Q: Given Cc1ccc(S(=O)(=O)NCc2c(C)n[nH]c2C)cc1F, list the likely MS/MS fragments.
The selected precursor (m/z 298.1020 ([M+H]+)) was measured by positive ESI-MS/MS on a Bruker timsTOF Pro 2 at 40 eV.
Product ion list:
ABUNDANT [over 30%]: 97.0765 [C5H9N2+],109.0453 [C7H6F+],109.0765 [C6H9N2+] | LESS ABUNDANT [5 to 30%]: 110.0757,173.0073 [C7H6FO2S+] | LOW ABUNDANCE [up to 5%]: 68.0501,69.0461,82.0659,83.0297,84.0687,93.0450 [C5H5N2+],124.0875,137.0514
Ion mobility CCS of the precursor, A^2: 170.0
